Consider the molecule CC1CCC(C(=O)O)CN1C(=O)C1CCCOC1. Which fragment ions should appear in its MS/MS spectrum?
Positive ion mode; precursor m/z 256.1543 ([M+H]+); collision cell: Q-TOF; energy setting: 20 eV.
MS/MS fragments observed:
# major, > 30 %
144.102,256.154
# moderate, 5–30 %
85.065,126.093,238.141
# minor, ≤ 5 %
113.062
CCS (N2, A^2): 155.8
